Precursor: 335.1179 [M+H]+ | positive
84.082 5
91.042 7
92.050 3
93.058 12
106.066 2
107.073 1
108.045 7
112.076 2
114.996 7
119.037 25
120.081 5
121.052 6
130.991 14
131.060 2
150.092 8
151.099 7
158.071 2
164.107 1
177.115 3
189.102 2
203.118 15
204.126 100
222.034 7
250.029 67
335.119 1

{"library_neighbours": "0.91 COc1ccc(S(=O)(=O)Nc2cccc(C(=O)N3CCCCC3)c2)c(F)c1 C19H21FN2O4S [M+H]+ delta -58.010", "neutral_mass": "334.1100", "candidate_formulas": "C15H18N4O3S (+2.0 ppm), C20H15FN2O2 (-3.4 ppm), C10H25Cl2N4O2P (+4.2 ppm); 77 CHNOPSFCl formulas within 10 ppm", "formula": "C15H18N4O3S", "fragments": "250.029 C10H8N3O3S+, 204.126 C12H16N2O+, 203.118 C12H15N2O+", "diagnostic_ions": "84.082 = tetrahydropyridinium (piperidine type)", "groups": "amide, aniline nitrogen, sulfonamide, benzene ring, piperidine, pyrazole", "smiles": "c1(C(=O)N2CCCCC2)cccc(NS(=O)(=O)c2cn[nH]c2)c1", "instrument": "Bruker timsTOF Pro 2", "collision_energy": "40 eV", "ccs": "179.4"}
